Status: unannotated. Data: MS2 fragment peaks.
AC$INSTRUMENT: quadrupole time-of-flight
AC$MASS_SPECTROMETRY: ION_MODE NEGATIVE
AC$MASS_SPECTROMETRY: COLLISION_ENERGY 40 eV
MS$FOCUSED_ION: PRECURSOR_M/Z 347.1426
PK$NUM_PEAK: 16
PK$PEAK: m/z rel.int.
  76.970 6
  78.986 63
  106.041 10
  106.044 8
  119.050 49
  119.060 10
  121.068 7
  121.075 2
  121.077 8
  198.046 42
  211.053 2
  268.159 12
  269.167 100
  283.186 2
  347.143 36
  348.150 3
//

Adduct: [M-H]-
Formula: C18H24N2O3S
Smiles: Cc1ccc(NC(C)CCc2ccc(O)cc2)cc1NS(C)(=O)=O
